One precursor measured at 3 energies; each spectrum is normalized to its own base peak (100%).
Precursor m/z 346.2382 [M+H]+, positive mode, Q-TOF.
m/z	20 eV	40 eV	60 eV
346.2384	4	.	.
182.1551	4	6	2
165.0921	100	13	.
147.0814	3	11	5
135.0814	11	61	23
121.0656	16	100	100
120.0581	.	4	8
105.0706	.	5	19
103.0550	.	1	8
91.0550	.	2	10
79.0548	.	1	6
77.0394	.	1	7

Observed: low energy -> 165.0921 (C10H13O2+) base peak; high energy -> 121.0656 (C8H9O+) base peak.
{"fragments": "165.0921 C10H13O2+; 147.0814 C10H11O+; 135.0814 C9H11O+; 121.0656 C8H9O+; 105.0706 C8H9+; 91.0550 C7H7+", "formula": "C21H31NO3", "smiles": "COc1ccc(C(CCO)NC(=O)C2CCCC3CCCCC32)cc1"}
